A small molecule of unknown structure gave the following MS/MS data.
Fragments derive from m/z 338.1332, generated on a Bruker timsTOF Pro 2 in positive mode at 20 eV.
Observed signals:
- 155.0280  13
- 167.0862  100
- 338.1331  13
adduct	[M+H]+
formula	C19H19N3OS
smiles	Cn1ccnc1SCC(=O)NC(c1ccccc1)c1ccccc1
